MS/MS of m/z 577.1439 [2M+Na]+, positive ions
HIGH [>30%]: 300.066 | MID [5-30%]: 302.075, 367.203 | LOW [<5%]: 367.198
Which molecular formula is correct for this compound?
C11H16FNO4S
Rings/DBs:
4
MS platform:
Bruker timsTOF Pro 2
Energy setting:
stepped 20/40 eV
